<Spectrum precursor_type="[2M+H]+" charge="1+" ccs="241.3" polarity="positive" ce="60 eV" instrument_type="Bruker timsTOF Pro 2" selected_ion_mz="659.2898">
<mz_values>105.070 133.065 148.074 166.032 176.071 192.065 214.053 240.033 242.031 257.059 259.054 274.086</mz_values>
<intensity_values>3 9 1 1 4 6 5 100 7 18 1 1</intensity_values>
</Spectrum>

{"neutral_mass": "329.1409", "precursor_ion": "C28H47N6O8S2+", "fragments": "257.059 C10H13N2O4S+, 240.033 C10H10NO4S+, 133.065 C9H9O+", "formula": "C14H23N3O4S", "rdbe": "5", "groups": "methoxy; sulfonamide; urea; benzene ring", "smiles": "COc1ccc(CCNC(=O)NC(C)(C)C)cc1S(N)(=O)=O"}
